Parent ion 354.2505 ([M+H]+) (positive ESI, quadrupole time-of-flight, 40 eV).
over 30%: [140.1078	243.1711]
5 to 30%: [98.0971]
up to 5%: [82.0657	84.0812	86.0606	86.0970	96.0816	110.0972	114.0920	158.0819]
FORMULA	C17H31N5O3
GROUPS	amide; tertiary amine; morpholine
SMILES	CCc1nnc(CN2CC(COCC(=O)N(C)C)OC(C)(C)C2)n1C
